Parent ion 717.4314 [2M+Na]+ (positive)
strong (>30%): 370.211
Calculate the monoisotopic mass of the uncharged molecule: 347.2209. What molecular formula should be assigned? C19H29N3O3. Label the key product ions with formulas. 370.211 C19H29N3NaO3+. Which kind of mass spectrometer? Bruker timsTOF Pro 2. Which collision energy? 20 eV. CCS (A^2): 262.5.
